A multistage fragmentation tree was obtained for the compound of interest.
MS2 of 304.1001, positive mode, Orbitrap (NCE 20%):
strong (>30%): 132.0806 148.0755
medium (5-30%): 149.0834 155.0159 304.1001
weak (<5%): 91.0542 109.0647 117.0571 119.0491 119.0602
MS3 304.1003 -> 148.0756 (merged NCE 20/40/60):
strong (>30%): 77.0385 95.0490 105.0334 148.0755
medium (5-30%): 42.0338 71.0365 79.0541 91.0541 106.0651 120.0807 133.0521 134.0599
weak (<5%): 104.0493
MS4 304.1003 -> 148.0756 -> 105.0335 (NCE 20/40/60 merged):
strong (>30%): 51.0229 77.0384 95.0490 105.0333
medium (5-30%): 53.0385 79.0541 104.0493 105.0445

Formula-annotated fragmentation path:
C16H18NO3S+ -(C7H8O2S)-> C9H10NO+ -(C2H5N)-> C7H5O+
1. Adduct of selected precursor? [M+H]+
2. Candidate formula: C16H17NO3S
3. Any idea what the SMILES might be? Cc1ccc(S(=O)(=O)N(C)CC(=O)c2ccccc2)cc1
